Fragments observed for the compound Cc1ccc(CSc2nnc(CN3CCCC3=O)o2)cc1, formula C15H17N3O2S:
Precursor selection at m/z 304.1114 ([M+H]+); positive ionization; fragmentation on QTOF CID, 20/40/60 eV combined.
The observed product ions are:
strong (>30%): 105.0704
medium (5-30%): 77.0396 79.0551 103.0550
